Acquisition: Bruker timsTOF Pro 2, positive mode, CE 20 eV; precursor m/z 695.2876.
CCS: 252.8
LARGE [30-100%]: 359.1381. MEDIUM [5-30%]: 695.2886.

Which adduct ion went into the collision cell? [2M+Na]+
Neutral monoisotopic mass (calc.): 336.1485
Neutral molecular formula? C17H21FN2O4
